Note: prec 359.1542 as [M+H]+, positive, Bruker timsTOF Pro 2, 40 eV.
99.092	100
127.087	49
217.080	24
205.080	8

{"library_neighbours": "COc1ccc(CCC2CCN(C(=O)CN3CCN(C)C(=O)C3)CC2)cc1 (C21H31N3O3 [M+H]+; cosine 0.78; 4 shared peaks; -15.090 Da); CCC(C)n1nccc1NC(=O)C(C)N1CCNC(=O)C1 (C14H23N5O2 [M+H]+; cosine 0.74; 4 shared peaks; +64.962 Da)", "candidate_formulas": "C16H16F2N8 (+0.9 ppm), C18H22N4O2S (+1.6 ppm), C17H27ClN2O2S (-3.5 ppm); 78 CHNOPSFCl formulas within 10 ppm", "formula": "C18H22N4O2S", "smiles": "Cc1cccc(Cc2cnc(NC(=O)CN3CCN(C)C(=O)C3)s2)c1"}
